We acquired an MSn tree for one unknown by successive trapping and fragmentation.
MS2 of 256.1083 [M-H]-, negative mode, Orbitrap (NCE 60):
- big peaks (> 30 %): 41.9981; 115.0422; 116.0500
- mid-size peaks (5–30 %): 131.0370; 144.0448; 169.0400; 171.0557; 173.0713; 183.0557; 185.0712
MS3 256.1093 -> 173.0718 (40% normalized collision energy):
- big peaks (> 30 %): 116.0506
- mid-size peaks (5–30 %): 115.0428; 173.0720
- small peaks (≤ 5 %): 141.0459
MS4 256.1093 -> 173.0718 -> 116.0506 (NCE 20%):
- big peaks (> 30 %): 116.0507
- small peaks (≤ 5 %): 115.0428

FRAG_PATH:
C14H14N3O2- -(C4H5NO)-> C10H9N2O- -(C2H3NO)-> C8H6N-
Question: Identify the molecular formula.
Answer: C14H15N3O2
Question: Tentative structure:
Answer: C1C(=O)NCCCN1C(=O)c1ccc2cc[nH]c2c1
